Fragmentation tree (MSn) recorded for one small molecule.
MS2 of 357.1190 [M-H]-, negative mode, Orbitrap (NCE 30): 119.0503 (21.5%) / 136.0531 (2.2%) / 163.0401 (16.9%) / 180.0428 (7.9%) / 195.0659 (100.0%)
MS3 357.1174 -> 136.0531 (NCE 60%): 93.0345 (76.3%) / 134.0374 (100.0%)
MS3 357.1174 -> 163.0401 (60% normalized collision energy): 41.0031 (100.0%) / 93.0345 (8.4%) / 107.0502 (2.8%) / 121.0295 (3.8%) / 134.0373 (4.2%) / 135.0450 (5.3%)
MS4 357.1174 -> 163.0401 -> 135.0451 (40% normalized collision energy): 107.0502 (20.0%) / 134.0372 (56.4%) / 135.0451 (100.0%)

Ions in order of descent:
C16H21O9- -(C8H13O7)-> C8H8O2-
C16H21O9- -(C7H14O6)-> C9H7O3- -(CO)-> C8H7O2-
{"formula": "C16H22O9", "smiles": "COc1c(CCC(=O)O)cccc1OC1OC(CO)C(O)C(O)C1O"}
